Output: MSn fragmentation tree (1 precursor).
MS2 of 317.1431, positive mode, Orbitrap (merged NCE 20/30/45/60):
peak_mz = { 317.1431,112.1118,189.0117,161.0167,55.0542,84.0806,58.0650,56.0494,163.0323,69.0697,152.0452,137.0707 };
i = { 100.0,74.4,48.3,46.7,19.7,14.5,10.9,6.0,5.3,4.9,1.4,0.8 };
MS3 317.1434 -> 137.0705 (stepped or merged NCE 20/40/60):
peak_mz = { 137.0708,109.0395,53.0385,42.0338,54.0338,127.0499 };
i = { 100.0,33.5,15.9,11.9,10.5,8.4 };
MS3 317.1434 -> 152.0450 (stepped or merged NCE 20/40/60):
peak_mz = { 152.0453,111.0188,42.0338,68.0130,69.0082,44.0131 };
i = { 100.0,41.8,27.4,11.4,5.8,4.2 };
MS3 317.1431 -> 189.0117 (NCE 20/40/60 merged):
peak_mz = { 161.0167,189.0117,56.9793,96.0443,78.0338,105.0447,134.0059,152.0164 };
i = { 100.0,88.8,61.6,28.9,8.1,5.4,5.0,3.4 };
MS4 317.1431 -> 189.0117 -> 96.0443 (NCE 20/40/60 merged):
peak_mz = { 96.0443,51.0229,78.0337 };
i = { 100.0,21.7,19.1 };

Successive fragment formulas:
C16H21N4OS+ -(C9H12N2S)-> C7H9N2O+
C16H21N4OS+ -(C7H16N2)-> C9H5N2OS+
- Ion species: [M+H]+
- Formula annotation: C16H20N4OS
- Annotated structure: CCN1CCC(NC(=O)c2cnc(-c3ccccn3)s2)CC1
